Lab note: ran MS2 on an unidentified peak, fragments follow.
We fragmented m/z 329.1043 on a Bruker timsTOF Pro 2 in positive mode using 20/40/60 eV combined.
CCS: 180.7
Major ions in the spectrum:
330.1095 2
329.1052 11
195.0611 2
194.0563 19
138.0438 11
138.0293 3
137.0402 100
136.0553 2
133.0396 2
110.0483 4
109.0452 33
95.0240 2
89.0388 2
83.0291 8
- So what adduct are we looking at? [M+H]+
- What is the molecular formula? C16H13FN4O3
- Structure, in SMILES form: Cc1cccc(C(=O)N2CC(n3cc(C#N)c(=O)[nH]c3=O)C2)c1F
- What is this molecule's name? 1-[1-(2-fluoro-3-methylbenzoyl)azetidin-3-yl]-2,4-dioxo-1,2,3,4-tetrahydropyrimidine-5-carbonitrile
